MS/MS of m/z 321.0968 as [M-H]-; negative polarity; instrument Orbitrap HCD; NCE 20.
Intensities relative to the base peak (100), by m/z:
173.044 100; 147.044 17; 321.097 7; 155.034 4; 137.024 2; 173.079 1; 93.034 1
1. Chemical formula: C16H18O7
2. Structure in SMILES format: O=C(C=Cc1ccccc1)OC1C(O)CC(O)(C(=O)O)CC1O
3. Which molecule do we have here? 4-O-Cinnamoylquinic acid
